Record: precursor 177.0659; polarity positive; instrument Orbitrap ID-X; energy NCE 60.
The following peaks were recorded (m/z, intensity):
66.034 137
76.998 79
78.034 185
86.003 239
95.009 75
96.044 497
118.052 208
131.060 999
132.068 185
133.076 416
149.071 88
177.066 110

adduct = [M+H]+
neutral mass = 176.0586
precursor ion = C9H9N2O2+
formula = C9H8N2O2
groups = carboxylic acid, pyridine, imidazole
smiles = Cc1cnc2cc(C(=O)O)ccn12
name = 3-METHYLIMIDAZO[1,2-A]PYRIDINE-7-CARBOXYLIC ACID
